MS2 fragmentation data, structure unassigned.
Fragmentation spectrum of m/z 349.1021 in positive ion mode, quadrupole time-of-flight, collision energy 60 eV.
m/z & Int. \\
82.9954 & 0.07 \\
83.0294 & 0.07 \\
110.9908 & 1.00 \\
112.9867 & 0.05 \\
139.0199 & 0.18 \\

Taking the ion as [M+H]+, the neutral mass is 349.1021 - 1.0073 = 348.0948 Da.
Accurate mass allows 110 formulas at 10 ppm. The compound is C17H17FN2O3S (+1.2 ppm, 10 rings plus double bonds).
What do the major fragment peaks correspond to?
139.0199 C7H4FO2+, loss of C10H14N2OS
83.0294 C5H4F+, loss of C12H14N2O3S
82.9954 C4H3S+, loss of C13H15FN2O3
Observed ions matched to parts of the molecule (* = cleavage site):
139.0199 *C(=O)c1c(O)cccc1F
82.9954 *c1cccs1
Our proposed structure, C1CN(C(=O)c2cccs2)CCN(C(=O)c2c(O)cccc2F)C1, matches the formula C17H17FN2O3S.
